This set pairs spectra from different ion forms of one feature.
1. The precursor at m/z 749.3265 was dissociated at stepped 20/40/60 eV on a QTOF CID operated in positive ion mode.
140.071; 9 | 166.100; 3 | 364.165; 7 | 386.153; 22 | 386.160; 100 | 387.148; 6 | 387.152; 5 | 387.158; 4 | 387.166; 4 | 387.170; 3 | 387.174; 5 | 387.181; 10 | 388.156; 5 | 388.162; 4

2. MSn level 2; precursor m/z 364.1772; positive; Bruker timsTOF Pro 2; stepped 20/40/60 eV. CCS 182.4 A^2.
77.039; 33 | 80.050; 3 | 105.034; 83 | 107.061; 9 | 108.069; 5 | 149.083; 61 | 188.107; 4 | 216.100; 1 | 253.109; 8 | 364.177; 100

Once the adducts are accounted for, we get 363.1686 from 749.3265 as [2M+Na]+, 363.1699 from 364.1772 as [M+H]+.
Q: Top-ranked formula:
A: C20H21N5O2
Q: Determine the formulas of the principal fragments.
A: from the [M+H]+ precursor, 149.083 C7H9N4+; 108.069 C6H8N2+; 107.061 C6H7N2+; 105.034 C7H5O+; 77.039 C6H5+
Q: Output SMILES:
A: c1(C)ccn2c(NC(=O)C3CCN(C(=O)c4ccccc4)CC3)nnc2c1
Q: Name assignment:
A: 1-benzoyl-N-{7-methyl-[1,2,4]triazolo[4,3-a]pyridin-3-yl}piperidine-4-carboxamide
